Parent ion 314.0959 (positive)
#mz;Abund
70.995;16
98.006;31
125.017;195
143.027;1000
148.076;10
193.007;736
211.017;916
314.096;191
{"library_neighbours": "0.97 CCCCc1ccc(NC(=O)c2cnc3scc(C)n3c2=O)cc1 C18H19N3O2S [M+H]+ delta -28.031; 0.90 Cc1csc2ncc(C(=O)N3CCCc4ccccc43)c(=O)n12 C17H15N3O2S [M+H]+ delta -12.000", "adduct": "[M+H]+", "formula": "C16H15N3O2S", "fragments": "193.007 C8H5N2O2S+, 125.017 C5H5N2S+", "groups": "amide; benzene ring; thiazole; pyrimidine", "smiles": "CCN(C(=O)c1cnc2scc(C)n2c1=O)c1ccccc1", "instrument": "Orbitrap ID-X", "collision_energy": "merged NCE 15/20/30/60"}
